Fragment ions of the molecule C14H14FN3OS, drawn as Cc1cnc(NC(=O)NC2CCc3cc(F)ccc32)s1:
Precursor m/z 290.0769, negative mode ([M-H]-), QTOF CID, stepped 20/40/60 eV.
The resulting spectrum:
#1 [97.9941, 8%] C3H2N2S-
#2 [113.0173, 100%] C4H5N2S-
#3 [290.0775, 9%] C14H13FN3OS-
